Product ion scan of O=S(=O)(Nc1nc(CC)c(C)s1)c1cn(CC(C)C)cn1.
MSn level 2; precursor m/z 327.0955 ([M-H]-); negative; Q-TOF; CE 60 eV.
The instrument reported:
Intense (>30%): 123.0921
Moderate (5-30%): 80.0365
Faint (<5%): 140.0399 / 187.0482
Ion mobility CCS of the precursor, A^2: 255.5
